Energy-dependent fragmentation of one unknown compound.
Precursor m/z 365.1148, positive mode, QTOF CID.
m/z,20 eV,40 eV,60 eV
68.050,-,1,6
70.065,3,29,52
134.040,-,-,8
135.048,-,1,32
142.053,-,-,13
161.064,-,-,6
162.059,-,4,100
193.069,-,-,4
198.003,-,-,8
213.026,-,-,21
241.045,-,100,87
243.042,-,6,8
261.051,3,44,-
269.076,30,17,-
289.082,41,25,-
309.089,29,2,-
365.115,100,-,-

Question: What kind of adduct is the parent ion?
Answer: [M+H]+
Question: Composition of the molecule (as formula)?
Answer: C15H19F3N2O3S
Question: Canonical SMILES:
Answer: CCC(=O)N1CCC(Nc2ccc(S(C)(=O)=O)cc2C(F)(F)F)C1
